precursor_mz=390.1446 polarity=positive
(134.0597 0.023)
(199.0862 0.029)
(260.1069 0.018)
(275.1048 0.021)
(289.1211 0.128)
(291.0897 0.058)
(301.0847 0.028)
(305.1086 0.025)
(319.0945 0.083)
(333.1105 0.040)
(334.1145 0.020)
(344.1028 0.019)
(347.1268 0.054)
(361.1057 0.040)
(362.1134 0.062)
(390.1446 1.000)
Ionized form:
[M+H]+
Neutral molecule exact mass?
389.1376
Composition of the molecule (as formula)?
C22H19N3O4
Compound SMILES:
CCOc1ccc(-c2[nH]nc3nc(-c4cccc(OC)c4)cc(C(=O)O)c23)cc1
Instrument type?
Orbitrap ID-X, MSn scans merged into one pseudo-MS2
CE:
stepped or merged NCE 15/20/40/60
